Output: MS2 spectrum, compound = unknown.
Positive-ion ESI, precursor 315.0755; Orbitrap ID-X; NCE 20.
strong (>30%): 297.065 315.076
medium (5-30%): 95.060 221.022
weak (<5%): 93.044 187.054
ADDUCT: [M+H]+
FORMULA: C14H11ClN6O
SMILES: Cc1nccc(C(=O)Nc2ccn(-c3ncccc3Cl)n2)n1
